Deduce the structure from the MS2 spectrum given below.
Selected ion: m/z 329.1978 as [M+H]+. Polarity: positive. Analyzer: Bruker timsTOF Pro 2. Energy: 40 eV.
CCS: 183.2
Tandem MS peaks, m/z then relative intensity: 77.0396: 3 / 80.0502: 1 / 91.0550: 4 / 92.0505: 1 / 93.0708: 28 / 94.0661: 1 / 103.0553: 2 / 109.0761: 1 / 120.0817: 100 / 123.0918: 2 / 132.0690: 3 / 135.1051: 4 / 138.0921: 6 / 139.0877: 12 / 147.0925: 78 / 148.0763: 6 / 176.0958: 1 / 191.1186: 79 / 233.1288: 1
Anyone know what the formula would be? C18H24N4O2. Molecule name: 3-(3,5-dimethyl-1H-pyrazol-4-yl)-4-[6-(propan-2-yl)pyridine-2-carbonyl]morpholine. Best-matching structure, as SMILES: Cc1n[nH]c(C)c1C1COCCN1C(=O)c1cccc(C(C)C)n1.
